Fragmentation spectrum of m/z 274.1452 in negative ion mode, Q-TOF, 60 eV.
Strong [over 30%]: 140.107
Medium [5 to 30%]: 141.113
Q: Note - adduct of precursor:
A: [M-H]-
Q: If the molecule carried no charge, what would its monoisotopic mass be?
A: 275.1521
Q: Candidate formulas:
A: C16H21NO3 (+1.2 ppm), C9H21N7OS (-1.3 ppm), C9H18FN7O2 (+6.8 ppm), C14H18FN5 (-7.8 ppm); 9 CHNOPSFCl formulas within 10 ppm
Q: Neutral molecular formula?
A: C16H21NO3
Q: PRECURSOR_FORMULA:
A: C16H20NO3-
Q: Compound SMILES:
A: CN(Cc1ccc(C(=O)O)cc1)C(=O)CCC1CCC1
Q: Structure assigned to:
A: 4-[(3-cyclobutyl-N-methylpropanamido)methyl]benzoic acid
